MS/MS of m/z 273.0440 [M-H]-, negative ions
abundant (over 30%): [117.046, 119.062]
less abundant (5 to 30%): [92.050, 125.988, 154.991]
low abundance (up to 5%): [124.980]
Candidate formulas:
C14H11ClN2O2 (+1.4 ppm), C9H12Cl2N6 (+4.5 ppm), C6H9F3N4O5 (-4.5 ppm); 45 CHNOPSFCl formulas within 10 ppm
Which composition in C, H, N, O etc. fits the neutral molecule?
C14H11ClN2O2
Structure, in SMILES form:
O=C(c1ccc(O)c(Cl)c1)N1CCc2cnccc21
Which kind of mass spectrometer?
Bruker timsTOF Pro 2
Energy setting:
40 eV
Collision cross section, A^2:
162.2
